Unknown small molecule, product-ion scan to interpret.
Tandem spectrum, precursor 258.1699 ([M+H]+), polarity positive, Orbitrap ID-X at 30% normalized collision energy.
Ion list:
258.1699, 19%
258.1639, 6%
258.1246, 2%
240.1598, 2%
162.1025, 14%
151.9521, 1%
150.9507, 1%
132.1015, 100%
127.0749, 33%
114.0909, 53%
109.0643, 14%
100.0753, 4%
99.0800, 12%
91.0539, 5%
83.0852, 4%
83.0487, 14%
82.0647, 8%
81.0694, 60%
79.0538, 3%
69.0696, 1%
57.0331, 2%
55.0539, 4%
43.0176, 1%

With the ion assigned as [M+H]+, the free molecule has mass 258.1699 - 1.0073 = 257.1626.
Candidates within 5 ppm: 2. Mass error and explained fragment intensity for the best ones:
C13H23NO4 -0.3 ppm, 93%
C14H24FNS +5.0 ppm, 25%
Discriminating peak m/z 132.1015: C13H23NO4 explains as C6H14NO2+; C14H24FNS has no candidate.
The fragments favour C13H23NO4 (-0.3 ppm; RDBE 3).
With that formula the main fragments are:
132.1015 C6H14NO2+, loss of C7H10O2
127.0749 C7H11O2+, loss of C6H13NO2
114.0909 C6H12NO+, loss of C7H12O3
109.0643 C7H9O+, loss of C6H15NO3
99.0800 C6H11O+, loss of C7H13NO3
83.0487 C5H7O+, loss of C8H17NO3
81.0694 C6H9+, loss of C7H15NO4
Pieces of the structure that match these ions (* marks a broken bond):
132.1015 *N1CC(OC)CC1CO
127.0749 *C(=O)C1CCCOCC1
114.0909 *CC1CC(OC)CN1*
99.0800 *C1CCCOCC1
It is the C13H23NO4 compound drawn as COC1CC(CO)N(C(=O)C2CCCOCC2)C1.
Stereochemistry: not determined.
